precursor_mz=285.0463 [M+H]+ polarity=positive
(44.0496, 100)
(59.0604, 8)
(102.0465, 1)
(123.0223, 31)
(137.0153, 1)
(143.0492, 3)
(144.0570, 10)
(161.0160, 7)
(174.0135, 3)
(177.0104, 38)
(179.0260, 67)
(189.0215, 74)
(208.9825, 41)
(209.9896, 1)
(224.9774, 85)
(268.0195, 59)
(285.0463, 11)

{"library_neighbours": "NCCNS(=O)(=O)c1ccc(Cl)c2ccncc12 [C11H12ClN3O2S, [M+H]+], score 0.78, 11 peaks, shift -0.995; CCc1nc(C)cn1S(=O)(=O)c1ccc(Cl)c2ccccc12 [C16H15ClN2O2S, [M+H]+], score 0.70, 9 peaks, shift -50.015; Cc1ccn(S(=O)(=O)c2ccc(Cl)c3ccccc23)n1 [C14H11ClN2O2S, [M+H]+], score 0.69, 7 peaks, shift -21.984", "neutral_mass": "284.0386", "formula": "C12H13ClN2O2S", "fragments": "268.0195 C12H11ClNO2S+; 224.9774 C10H6ClO2S+; 208.9825 C10H6ClOS+; 161.0160 C10H6Cl+; 123.0223 C2H7N2O2S+; 59.0604 C2H7N2+; 44.0496 C2H6N+", "class": "Naphthalenes / Naphthalene sulfonic acids and derivatives", "smiles": "NCCNS(=O)(=O)c1cccc2c(Cl)cccc12", "name": "N-(2-Aminoethyl)-5-chloronaphthalene-1-sulfonamide", "instrument": "Orbitrap ID-X", "collision_energy": "NCE 30%"}
